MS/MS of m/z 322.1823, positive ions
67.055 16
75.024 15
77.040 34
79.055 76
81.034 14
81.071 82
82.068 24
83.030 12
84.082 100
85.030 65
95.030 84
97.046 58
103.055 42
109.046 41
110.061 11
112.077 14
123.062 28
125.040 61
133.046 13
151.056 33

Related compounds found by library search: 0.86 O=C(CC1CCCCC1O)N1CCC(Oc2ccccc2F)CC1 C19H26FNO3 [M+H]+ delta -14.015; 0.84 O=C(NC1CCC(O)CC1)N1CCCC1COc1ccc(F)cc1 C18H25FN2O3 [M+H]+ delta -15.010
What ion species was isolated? [M+H]+
Which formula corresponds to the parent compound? C18H24FNO3
Fragment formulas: 125.040 C7H6FO+, 95.030 C6H4F+, 85.030 C4H5O2+, 84.082 C5H10N+, 81.071 C6H9+
Which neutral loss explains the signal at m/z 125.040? C11H19NO2
Proposed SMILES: O=C(CCC1CCCO1)N1CCC(Oc2ccc(F)cc2)CC1
Instrument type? Bruker timsTOF Pro 2
Collision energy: 60 eV
CCS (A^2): 181.1
